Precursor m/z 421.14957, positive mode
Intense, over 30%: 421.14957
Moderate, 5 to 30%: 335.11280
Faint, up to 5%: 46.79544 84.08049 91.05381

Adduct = [M+Na]+
Candidate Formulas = C19H27ClN2O5 (-1.3 ppm), C13H27F5N4S2 (+1.6 ppm), C13H22N10O3S (+1.6 ppm), C12H23F5N4O5 (+3.7 ppm); 58 CHNOPSFCl formulas within 5 ppm
Formula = C19H27ClN2O5
Precursor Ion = C19H27ClN2NaO5+
Fragments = 335.11280 C15H21ClN2NaO3+; 91.05381 C7H7+
Diagnostic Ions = 91.05381 = benzyl/tropylium
Groups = ester, amide, methoxy, carbamate, benzene ring, aryl chloride
Smiles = COC(=O)CC(NC(=O)C(NC(=O)OC(C)C)C(C)C)c1ccc(Cl)cc1
Name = (S,S)-Valifenalate
Instrument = Orbitrap ID-X
Collision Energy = NCE 20/45/60 merged
